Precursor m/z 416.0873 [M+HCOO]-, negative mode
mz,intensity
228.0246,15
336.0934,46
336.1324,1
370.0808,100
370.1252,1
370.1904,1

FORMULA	C14H15F6N3S
FRAGMENTS	370.0808 C14H14F6N3S-
RDBE	6
SMILES	FC(F)(F)c1cc(NC(=S)NCC2CCCN2)cc(C(F)(F)F)c1
INSTRUMENT	Orbitrap ID-X
COLLISION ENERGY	20% (normalized)
